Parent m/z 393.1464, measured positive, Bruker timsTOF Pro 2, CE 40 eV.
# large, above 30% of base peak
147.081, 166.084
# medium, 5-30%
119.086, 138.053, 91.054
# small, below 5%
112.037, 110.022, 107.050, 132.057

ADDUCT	[M+H]+
NEUTRAL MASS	392.1381
FRAGMENTS	166.084 C7H11F3N+, 147.081 C10H11O+, 119.086 C9H11+
DIAGNOSTIC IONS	107.050 = hydroxybenzyl; 91.054 = benzyl/tropylium
FORMULA	C17H23F3N2O3S
RDBE	6
GROUPS	tertiary amine, sulfonamide, benzene ring, piperidine, trifluoromethyl
SMILES	c12ccc(CCS(=O)(=O)NC3CCN(CC(F)(F)F)CC3)cc1CCO2
